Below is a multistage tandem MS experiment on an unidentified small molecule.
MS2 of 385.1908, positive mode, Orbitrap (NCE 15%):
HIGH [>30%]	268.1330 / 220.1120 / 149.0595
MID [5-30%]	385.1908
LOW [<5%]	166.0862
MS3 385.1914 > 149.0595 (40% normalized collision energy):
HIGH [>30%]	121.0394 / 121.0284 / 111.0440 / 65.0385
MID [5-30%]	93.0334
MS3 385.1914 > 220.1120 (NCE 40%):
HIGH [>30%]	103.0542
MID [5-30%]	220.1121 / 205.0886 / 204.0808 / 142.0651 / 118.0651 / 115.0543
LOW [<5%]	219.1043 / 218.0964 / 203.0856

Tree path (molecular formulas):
C25H25N2O2+ -(C16H16N2)-> C9H9O2+
C25H25N2O2+ -(C9H11NO2)-> C16H14N+
Precursor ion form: [M+H]+. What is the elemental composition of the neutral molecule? C25H24N2O2. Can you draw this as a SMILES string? c1(OCC)ccc(C(=O)NCC(c2ccccc2)c2c[nH]c3ccccc23)cc1. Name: 4-ethoxy-N-[2-(1H-indol-3-yl)-2-phenylethyl]benzamide.
